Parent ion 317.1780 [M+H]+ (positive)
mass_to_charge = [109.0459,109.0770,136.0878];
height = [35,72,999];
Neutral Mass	316.1699
Candidate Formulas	C17H21FN4O (+2.5 ppm), C16H25FO5 (+6.7 ppm), C12H24N6O2S (+8.2 ppm); 25 CHNOPSFCl formulas within 10 ppm
Formula	C17H21FN4O
Precursor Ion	C17H22FN4O+
Fragments	109.0459 C7H6F+
Smiles	CCN(Cc1cccc(F)c1)C(=O)C1NCCc2c1cnn2C
Instrument	Bruker timsTOF Pro 2
Collision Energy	40 eV
Ccs	176.9
